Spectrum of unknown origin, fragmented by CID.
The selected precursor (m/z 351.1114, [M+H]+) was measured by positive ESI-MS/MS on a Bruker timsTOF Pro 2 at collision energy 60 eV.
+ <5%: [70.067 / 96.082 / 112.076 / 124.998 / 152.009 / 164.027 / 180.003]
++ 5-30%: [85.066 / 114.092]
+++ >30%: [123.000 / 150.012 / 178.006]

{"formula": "C17H19ClN2O4", "smiles": "O=C(O)CCN(CC1CCCO1)C(=O)c1cc2ccc(Cl)cc2[nH]1"}
